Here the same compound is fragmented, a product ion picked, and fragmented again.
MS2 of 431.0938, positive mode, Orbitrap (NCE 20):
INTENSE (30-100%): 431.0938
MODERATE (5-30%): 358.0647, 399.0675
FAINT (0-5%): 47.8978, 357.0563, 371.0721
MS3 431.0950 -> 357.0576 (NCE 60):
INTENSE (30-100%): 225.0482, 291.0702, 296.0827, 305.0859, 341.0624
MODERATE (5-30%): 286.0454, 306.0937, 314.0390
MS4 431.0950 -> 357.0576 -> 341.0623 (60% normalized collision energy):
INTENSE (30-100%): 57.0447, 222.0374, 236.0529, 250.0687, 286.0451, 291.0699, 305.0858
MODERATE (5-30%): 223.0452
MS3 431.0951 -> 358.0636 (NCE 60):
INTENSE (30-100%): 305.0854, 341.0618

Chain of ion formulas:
C20H20ClN4O3S+ -(C3H6O2)-> C17H14ClN4OS+ -(O)-> C17H14ClN4S+
C20H20ClN4O3S+ -(ClH8NO)-> C20H12N3O2S+
Question: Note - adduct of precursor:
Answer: [M+H]+
Question: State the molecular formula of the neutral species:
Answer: C20H19ClN4O3S
Question: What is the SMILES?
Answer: c1(C)nnc2n1-c1sc(CO)c(C)c1C(c1ccc(Cl)cc1)=NC2CC(=O)OC
